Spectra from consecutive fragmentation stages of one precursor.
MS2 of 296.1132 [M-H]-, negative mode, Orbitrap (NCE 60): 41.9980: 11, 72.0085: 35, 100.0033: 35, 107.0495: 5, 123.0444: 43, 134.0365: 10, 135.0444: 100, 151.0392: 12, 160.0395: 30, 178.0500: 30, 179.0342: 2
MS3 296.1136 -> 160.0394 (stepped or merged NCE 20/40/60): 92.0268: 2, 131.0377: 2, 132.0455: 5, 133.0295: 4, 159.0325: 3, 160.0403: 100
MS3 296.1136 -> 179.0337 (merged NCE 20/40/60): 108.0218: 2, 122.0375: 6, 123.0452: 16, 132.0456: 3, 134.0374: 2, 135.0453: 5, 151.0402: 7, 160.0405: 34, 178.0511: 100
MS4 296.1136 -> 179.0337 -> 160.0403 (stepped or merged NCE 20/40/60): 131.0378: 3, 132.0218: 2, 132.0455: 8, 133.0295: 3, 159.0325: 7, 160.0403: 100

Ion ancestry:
C14H18NO6- -(C5H12O4)-> C9H6NO2-
C14H18NO6- -(C5H11NO2)-> C9H7O4-
FORMULA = C14H19NO6
SMILES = CC(C)(C)OC(=O)NC(Cc1ccc(O)c(O)c1)C(=O)O
